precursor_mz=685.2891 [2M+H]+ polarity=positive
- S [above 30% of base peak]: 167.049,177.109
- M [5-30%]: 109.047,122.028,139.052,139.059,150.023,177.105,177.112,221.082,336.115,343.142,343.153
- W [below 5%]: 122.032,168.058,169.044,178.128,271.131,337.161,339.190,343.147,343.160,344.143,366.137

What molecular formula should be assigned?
C16H23FN2O3S
Q: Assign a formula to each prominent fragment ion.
177.105 C7H17N2OS+, 150.023 C4H8NO3S+, 122.028 C3H8NO2S+
Groups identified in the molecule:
amide; sulfonamide; benzene ring; aryl fluoride
2D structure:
CC(NS(C)(=O)=O)C(=O)NC(c1cccc(F)c1)C1CCCC1
Instrument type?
Bruker timsTOF Pro 2
Which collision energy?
40 eV
Collision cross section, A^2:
250.2
